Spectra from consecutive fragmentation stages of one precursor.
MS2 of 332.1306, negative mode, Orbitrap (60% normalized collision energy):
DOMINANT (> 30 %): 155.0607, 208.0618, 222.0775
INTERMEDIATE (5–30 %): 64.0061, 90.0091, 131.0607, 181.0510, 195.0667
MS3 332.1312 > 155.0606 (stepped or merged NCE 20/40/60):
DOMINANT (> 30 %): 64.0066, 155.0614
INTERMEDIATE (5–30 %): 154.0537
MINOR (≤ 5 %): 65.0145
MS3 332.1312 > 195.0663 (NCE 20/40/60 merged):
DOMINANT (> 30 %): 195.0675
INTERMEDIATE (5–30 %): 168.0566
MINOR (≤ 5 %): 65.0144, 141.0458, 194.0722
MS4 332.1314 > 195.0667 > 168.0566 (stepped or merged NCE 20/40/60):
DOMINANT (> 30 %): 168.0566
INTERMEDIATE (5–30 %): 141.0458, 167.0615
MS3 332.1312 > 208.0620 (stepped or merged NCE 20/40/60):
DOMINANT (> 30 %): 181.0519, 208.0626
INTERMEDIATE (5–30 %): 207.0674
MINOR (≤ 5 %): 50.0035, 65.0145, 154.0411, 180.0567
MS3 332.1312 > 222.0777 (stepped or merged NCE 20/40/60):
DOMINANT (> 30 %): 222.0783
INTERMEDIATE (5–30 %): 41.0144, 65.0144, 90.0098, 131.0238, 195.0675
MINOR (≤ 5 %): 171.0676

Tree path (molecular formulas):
C19H15FN5- -(C8H8FN)-> C11H7N4- -(CHN)-> C10H6N3-
C19H15FN5- -(C8H9F)-> C11H6N5-
C19H15FN5- -(C7H7F)-> C12H8N5-
Adduct	[M-H]-
Formula	C19H16FN5
Smiles	Cc1ccccc1-n1ncc2c(NCc3ccc(F)cc3)ncnc21
